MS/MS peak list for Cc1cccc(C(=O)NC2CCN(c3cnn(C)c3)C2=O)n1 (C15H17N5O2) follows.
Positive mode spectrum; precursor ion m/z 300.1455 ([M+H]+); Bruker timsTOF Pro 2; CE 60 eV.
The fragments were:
**W (0-5%)** 68.050 81.045 83.061 93.045 105.044 107.048 136.051 136.087
**M (5-30%)** 65.039 95.060 108.056 110.071
**S (30-100%)** 92.050
Ion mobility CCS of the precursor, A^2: 171.6
